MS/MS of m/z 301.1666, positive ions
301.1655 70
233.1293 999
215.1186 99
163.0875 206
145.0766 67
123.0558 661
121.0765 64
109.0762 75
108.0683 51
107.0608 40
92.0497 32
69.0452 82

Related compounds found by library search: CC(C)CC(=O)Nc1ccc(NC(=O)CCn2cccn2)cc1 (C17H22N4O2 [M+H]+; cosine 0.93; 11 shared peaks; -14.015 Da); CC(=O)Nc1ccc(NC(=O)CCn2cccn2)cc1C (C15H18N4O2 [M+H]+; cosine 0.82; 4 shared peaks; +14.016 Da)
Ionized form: [M+H]+
Which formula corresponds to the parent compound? C16H20N4O2
Exercise: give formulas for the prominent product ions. 233.1293 C13H17N2O2+, 163.0875 C9H11N2O+, 123.0558 C6H7N2O+
What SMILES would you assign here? CC(C)C(=O)Nc1ccc(NC(=O)CCn2cccn2)cc1
MS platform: Bruker timsTOF Pro 2
Which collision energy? stepped 20/40/60 eV
Collision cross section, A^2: 182.1
